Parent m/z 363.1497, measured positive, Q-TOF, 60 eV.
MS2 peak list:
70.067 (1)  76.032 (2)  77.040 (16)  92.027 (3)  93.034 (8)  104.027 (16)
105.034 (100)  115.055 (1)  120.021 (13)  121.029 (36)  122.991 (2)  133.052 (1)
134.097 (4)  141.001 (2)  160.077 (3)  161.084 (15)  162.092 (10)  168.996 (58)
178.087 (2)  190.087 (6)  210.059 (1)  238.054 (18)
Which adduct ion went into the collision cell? [M+H]+. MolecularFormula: C17H22N4O3S. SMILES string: O=C(NCCCn1ccnc1)c1cccc(S(=O)(=O)N2CCCC2)c1.
